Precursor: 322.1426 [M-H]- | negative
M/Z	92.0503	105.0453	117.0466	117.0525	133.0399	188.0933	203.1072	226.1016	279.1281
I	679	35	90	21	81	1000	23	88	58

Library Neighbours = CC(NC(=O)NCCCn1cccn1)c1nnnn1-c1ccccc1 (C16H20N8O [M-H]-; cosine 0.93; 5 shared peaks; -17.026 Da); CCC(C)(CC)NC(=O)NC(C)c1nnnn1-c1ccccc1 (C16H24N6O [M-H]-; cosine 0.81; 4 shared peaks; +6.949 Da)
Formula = C16H17N7O
Smiles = n1(-c2ccccc2)nnnc1C(C)NC(=O)NCc1ccncc1
Instrument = Bruker timsTOF Pro 2
Collision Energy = 20/40/60 eV combined
Ccs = 180.6
